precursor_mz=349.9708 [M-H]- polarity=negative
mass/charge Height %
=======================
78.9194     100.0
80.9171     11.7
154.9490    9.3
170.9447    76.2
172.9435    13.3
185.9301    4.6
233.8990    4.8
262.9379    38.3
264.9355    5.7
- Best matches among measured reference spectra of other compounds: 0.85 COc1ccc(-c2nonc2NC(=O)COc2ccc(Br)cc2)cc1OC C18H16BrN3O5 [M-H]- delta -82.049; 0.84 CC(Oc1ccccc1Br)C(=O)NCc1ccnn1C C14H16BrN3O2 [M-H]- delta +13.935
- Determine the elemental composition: C11H14BrNO5S
- Precursor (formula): C11H13BrNO5S-
- Peak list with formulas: 262.9379 C8H8BrO3S-, 170.9447 C6H4BrO-, 154.9490 C6H4Br-, 78.9194 Br-
- Can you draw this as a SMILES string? CCOc1ccc(S(=O)(=O)N(C)CC(=O)O)cc1Br
- MS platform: Bruker timsTOF Pro 2
- CE: 40 eV
- Collision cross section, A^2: 169.3
